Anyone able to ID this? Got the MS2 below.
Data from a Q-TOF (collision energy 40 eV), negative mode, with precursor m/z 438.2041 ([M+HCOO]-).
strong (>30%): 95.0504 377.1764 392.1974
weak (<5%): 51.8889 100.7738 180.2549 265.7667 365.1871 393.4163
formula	C23H27N3O3
smiles	CCn1cc(C(=O)N2CCC(NC(=O)c3cc(C)oc3C)CC2)c2ccccc21
